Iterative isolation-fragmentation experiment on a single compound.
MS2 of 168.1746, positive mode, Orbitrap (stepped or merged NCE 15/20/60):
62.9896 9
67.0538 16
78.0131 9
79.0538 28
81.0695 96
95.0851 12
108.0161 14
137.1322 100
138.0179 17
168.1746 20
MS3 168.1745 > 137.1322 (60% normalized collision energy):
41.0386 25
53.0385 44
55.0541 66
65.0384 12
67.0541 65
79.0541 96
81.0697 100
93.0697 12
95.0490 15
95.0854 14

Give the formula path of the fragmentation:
C11H22N+ -(CH5N)-> C10H17+
The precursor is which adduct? [M+H]+. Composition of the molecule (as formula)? C11H21N. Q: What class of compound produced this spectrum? Prenol lipids / Monoterpenoids. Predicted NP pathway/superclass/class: Terpenoids > Monoterpenoids > Camphane monoterpenoids. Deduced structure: C12CCC(C1)C(C)(NC)C2(C)C. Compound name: N,2,3,3-tetramethylbicyclo[2.2.1]heptan-2-amine.
